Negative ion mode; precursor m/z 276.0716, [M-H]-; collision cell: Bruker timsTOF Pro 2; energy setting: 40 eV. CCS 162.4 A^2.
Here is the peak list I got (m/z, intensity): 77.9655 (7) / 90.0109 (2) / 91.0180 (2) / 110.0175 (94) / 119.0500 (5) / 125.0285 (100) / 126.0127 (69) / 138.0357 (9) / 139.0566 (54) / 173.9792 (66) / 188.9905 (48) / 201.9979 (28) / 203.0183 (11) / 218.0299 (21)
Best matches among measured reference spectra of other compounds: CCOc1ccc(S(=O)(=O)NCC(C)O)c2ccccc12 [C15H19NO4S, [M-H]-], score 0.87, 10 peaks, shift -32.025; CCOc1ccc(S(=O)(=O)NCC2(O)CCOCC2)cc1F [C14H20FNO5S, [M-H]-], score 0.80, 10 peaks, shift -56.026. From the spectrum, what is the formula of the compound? C11H16FNO4S. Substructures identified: alcohol, sulfonamide, benzene ring, aryl fluoride. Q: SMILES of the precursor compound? CCOc1cc(S(=O)(=O)NCC(C)O)ccc1F.
